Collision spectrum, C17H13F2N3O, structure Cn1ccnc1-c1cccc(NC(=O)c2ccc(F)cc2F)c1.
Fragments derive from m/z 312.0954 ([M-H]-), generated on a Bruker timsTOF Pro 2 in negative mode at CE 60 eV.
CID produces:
73.008|0.16 C6H-
93.014|1.00 C6H2F-
113.019|0.05 C6H3F2-
